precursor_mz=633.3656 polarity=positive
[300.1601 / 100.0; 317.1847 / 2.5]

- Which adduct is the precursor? [2M+H]+
- What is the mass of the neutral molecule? 316.1787
- Formula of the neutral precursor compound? C18H24N2O3
- Assign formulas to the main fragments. 300.1601 C18H22NO3+
- Candidate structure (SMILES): CN(C(=O)c1ccccc1OCC1CC1)C1(C(N)=O)CCCC1
- Instrument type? Bruker timsTOF Pro 2
- Which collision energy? 20 eV
- CCS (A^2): 236.0
